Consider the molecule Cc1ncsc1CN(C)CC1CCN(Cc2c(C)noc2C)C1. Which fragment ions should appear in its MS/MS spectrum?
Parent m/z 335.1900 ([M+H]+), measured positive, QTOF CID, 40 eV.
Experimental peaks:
112.0221   100% / 110.0605   26% / 85.0107   7% / 115.1231   4% / 68.0500   3% / 125.1084   3% / 84.0812   2%
